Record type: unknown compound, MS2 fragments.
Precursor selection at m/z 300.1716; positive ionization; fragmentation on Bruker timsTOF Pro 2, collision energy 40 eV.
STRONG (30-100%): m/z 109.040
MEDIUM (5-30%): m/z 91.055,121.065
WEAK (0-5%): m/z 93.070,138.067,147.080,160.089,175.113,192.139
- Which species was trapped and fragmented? [M+H]+
- What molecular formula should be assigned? C17H21N3O2
- Deduced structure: COc1ccccc1CC1CCCN1C(=O)c1cc(C)[nH]n1
